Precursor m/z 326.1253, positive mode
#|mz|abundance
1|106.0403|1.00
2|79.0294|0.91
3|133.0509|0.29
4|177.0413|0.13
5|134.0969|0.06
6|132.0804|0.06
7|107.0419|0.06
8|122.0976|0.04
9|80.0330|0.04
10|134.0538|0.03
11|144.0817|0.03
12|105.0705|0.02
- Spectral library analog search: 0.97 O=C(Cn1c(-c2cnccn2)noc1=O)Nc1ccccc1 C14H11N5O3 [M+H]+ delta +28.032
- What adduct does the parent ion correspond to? [M+H]+
- Top-ranked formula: C16H15N5O3
- Which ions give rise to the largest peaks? 177.0413 C7H5N4O2+; 134.0969 C9H12N+; 133.0509 C6H5N4+; 132.0804 C9H10N+; 79.0294 C4H3N2+
- Identify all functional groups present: amide; benzene ring; pyrimidine
- Please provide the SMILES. Cc1cccc(NC(=O)Cn2c(-c3ncccn3)noc2=O)c1C
- Name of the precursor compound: N-(2,3-dimethylphenyl)-2-[5-oxo-3-(pyrimidin-2-yl)-4,5-dihydro-1,2,4-oxadiazol-4-yl]acetamide
- Which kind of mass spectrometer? Bruker timsTOF Pro 2
- Which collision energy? 40 eV
- Collision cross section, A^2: 174.5
